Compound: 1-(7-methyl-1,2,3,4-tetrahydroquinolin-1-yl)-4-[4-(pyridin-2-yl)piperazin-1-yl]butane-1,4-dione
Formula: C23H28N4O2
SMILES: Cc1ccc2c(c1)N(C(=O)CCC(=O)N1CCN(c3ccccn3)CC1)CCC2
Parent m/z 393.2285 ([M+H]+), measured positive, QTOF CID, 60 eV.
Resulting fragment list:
**+++ [30-100%]** 147.0922
**++ [5-30%]** 78.0346 / 121.0766 / 132.0687 / 146.0606 / 146.0973 / 148.0911 / 174.0920
CCS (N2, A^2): 188.1
